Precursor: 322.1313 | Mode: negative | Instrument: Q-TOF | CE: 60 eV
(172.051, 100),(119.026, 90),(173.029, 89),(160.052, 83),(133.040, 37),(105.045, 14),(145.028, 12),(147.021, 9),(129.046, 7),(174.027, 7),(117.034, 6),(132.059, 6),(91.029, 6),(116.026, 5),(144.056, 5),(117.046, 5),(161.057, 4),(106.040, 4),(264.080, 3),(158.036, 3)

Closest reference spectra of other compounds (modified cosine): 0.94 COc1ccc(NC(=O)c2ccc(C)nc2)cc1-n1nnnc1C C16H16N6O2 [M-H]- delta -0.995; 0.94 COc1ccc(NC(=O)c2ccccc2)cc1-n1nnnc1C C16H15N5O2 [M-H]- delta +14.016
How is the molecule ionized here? [M-H]-
Determine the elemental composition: C17H17N5O2
State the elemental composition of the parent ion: C17H16N5O2-
Compound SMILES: COc1ccc(NC(=O)c2cccc(C)c2)cc1-n1nnnc1C
Record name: N-[4-methoxy-3-(5-methyl-1H-1,2,3,4-tetrazol-1-yl)phenyl]-3-methylbenzamide
